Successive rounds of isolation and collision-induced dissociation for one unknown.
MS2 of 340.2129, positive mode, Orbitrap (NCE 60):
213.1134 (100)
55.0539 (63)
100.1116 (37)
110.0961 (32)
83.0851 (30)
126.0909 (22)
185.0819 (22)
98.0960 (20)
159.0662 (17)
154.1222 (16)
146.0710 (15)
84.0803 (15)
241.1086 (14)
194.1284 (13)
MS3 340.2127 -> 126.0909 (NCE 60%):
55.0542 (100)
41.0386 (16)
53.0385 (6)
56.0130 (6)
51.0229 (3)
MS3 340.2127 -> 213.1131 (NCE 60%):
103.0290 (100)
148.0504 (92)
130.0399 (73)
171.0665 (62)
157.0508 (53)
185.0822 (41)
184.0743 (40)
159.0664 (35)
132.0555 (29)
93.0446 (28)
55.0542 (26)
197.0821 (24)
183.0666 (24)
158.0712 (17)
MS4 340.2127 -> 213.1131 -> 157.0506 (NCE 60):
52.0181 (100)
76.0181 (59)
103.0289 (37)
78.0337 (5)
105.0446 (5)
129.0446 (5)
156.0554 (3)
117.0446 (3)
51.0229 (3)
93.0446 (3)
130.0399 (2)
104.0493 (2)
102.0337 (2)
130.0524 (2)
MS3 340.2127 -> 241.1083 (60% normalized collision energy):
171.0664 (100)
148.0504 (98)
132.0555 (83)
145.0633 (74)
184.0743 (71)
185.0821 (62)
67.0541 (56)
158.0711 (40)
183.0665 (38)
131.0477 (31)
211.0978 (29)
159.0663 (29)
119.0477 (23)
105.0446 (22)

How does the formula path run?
C19H26N5O+ -(C12H14N4)-> C7H12NO+
C19H26N5O+ -(C7H13NO)-> C12H13N4+ -(C4H8)-> C8H5N4+
C19H26N5O+ -(C6H13N)-> C13H13N4O+
{"adduct": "[M+H]+", "formula": "C19H25N5O", "smiles": "CC1CCCN(C(=O)C2CCCN(c3cnc4nccnc4c3)C2)C1", "name": "3-(3-METHYLPIPERIDINE-1-CARBONYL)-1-{PYRIDO[2,3-B]PYRAZIN-7-YL}PIPERIDINE"}
